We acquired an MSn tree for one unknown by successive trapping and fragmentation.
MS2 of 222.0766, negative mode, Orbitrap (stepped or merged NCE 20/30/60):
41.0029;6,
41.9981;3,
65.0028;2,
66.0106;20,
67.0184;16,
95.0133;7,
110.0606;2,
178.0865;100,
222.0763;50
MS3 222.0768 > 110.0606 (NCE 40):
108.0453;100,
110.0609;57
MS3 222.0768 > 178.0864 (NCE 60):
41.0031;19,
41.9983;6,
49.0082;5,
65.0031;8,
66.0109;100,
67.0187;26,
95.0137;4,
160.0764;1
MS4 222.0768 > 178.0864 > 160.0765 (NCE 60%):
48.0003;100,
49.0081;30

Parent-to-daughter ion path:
C11H12NO4- -(C5H4O3)-> C6H8NO-
C11H12NO4- -(CO2)-> C10H12NO2- -(H2O)-> C10H10NO-
- Which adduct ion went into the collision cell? [M-H]-
- Elemental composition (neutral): C11H13NO4
- Structure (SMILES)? O=C(O)C1CCCCN1C(=O)c1ccco1
